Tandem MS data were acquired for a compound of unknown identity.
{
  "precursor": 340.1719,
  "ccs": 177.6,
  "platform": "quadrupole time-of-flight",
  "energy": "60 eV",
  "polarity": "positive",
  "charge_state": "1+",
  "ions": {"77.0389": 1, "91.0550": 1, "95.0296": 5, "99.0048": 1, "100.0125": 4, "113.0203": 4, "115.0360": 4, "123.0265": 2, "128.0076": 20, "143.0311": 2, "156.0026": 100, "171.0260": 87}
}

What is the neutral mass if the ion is [M+H]+? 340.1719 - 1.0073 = 339.1646 Da.
Elemental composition C18H23F2NO3 (+0.1 ppm, RDBE 7), picked from 35 formulas within 10 ppm.
With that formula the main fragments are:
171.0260 C8H5F2O2+, loss of C10H19NO
156.0026 C7H2F2O2+, loss of C11H22NO
128.0076 C6H2F2O+, loss of C12H22NO2
115.0360 C6H5F2+, loss of C12H19NO3
95.0296 C6H4F+, loss of C12H20FNO3
Structural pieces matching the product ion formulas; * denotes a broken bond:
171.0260 *C(=O)c1c(F)ccc(F)c1OC
156.0026 *Oc1c(F)ccc(F)c1C(*)=O
128.0076 *Oc1c(F)ccc(F)c1*
115.0360 *c1c(F)ccc(F)c1*
Compound: COc1c(F)ccc(F)c1C(=O)N1CCC2(CCC(O)CC2)CC1; Formula: C18H23F2NO3
